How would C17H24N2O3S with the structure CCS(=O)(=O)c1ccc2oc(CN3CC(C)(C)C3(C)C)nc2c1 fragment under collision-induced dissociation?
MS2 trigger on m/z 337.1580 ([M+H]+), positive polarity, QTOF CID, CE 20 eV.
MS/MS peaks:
Product m/z: 253.065,224.038,255.063
Abundance: 999,103,65
ann: C11H13N2O3S+,C10H10NO3S+,-
Ion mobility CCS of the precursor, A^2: 188.9
